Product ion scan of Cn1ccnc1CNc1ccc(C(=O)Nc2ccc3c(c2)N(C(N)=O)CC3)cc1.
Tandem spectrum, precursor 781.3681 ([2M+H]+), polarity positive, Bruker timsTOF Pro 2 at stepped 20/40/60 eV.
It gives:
Peak m/z, INTENSITY
95.061, 14
120.045, 18
229.146, 6
272.151, 5
330.171, 3
348.183, 33
391.188, 100
CCS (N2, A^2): 276.5
